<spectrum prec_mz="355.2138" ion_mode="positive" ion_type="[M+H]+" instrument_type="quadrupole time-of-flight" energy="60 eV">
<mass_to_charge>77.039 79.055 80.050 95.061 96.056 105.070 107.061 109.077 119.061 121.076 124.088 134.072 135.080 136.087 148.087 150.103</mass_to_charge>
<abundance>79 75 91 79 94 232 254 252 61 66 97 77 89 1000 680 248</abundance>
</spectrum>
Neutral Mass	354.2056
Precursor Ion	C20H27N4O2+
Fragments	148.087 C8H10N3+; 136.087 C7H10N3+; 107.061 C6H7N2+
Diagnostic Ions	77.039 = phenyl
Formula	C20H26N4O2
Rdbe	10
Groups	amide; aniline nitrogen; benzene ring; piperazine
Smiles	Cc1cc(C)cc(OCC(=O)N2CCN(c3nc(C)cnc3C)CC2)c1
